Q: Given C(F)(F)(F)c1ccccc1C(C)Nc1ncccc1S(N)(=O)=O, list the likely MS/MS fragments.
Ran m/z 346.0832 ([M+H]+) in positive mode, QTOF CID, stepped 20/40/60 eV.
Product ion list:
Mass	height
346.083	100
133.046	68
153.052	39
93.045	30
205.077	24
306.071	23
174.036	19
286.065	18
173.058	17
157.008	14
326.078	11
178.066	4
269.039	3
151.055	3
CCS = 168.3
